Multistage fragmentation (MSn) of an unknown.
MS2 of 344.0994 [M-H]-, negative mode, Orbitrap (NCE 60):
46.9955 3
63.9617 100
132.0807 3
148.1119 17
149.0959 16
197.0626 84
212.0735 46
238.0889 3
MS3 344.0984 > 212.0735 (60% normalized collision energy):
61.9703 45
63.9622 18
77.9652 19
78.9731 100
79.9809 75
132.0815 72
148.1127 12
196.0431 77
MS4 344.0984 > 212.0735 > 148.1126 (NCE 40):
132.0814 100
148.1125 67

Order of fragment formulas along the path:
C15H22NO4S2- -(C5H8O2S)-> C10H14NO2S-
formula: C15H23NO4S2
smiles: CSCCC(NS(=O)(=O)c1ccc(C(C)(C)C)cc1)C(=O)O
name: ((4-(tert-butyl)phenyl)sulfonyl)methionine
